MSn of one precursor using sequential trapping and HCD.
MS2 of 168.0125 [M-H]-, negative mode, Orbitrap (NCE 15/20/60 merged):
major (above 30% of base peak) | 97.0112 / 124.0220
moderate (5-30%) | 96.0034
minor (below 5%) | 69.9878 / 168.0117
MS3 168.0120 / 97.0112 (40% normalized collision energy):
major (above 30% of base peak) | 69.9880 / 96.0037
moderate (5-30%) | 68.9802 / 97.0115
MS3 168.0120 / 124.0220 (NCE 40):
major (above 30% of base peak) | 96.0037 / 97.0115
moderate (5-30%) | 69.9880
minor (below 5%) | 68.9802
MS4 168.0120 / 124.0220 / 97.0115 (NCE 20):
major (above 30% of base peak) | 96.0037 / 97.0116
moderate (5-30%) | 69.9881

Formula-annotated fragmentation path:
C7H6NO2S-, minus CO2 gives C6H6NS-, minus CHN gives C5H5S-
Question: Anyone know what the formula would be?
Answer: C7H7NO2S
Question: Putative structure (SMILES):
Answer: O=C(O)c1scnc1C1CC1
Question: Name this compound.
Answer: 4-cyclopropyl-1,3-thiazole-5-carboxylic acid
